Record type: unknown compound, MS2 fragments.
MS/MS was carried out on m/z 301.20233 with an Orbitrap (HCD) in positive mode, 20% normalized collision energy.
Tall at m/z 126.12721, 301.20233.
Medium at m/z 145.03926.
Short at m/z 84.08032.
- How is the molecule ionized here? [M+H]+
- Calc. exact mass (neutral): 300.1950
- What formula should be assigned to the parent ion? C17H25N4O+
- Peak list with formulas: 145.03926 C8H5N2O+, 126.12721 C8H16N+
- Ion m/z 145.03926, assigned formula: C8H5N2O+
- Name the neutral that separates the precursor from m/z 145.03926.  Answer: C9H20N2
- What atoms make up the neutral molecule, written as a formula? C17H24N4O
- Enter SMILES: CC(C)N1CCC(N(C)C(=O)c2cnc3[nH]ccc3c2)CC1
